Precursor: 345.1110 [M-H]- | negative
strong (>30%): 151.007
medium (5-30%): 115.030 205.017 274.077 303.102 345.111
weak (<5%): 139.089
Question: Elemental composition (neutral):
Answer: C17H19ClN4O2
Question: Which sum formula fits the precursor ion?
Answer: C17H18ClN4O2-
Question: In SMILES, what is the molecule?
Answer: N#Cc1ccc(NC(=O)CCN2C3CCC2CC(=O)NC3)cc1Cl
Question: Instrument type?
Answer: Bruker timsTOF Pro 2
Question: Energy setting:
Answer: 40 eV
Question: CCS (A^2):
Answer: 194.2
